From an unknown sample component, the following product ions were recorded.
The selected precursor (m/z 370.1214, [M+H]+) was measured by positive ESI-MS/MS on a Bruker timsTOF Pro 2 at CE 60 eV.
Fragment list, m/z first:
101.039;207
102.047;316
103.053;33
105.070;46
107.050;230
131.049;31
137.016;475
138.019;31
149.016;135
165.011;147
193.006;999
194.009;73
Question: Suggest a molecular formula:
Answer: C21H20ClNO3
Question: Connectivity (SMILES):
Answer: c1(C2CCN(C(=O)c3oc4ccc(Cl)cc4c3C)CC2)ccc(O)cc1
